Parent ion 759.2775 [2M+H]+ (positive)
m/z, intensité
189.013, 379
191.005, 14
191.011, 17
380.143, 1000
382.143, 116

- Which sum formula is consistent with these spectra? C21H21N3O2S
- Proposed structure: COc1cccc(C2CCN(C(=O)c3cnc(-c4ccccn4)s3)CC2)c1
- Instrument: Bruker timsTOF Pro 2
- Energy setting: 60 eV
- CCS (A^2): 276.2
